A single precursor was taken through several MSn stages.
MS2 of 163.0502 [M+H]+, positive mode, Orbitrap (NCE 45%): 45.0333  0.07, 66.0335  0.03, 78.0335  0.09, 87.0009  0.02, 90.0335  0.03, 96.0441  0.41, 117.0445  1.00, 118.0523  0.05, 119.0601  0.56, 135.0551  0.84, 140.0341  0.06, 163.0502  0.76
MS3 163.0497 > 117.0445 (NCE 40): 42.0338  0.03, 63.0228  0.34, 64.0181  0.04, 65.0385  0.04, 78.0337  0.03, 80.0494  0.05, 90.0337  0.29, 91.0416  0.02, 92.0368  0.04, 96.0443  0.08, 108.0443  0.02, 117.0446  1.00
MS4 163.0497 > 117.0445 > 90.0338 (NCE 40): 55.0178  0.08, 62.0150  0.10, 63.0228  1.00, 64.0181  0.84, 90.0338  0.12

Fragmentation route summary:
C8H7N2O2+ -(CH2O2)-> C7H5N2+ -(CHN)-> C6H4N+
What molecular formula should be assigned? C8H6N2O2
Structure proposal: O=C(O)c1ccn2ccnc2c1
Compound: Imidazo[1,2-a]pyridine-7-carboxylic acid
